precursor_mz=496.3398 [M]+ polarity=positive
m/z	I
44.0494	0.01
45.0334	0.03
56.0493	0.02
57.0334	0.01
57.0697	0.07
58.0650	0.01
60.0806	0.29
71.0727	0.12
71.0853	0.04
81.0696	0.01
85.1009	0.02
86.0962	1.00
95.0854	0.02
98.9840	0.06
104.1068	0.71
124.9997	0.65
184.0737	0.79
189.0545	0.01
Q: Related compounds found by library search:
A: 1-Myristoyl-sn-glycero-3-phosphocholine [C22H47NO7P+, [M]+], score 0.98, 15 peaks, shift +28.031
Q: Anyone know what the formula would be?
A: C24H51NO7P+
Q: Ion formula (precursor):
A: C24H51NO7P+
Q: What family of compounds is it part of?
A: Glycerophosphocholines
Q: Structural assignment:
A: CCCCCCCCCCCCCCCC(=O)OCC(O)COP(=O)(O)OCC[N+](C)(C)C
Q: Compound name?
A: 1-Palmitoyl-sn-glycero-3-phosphocholine
Q: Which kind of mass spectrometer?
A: Orbitrap ID-X
Q: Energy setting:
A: NCE 60
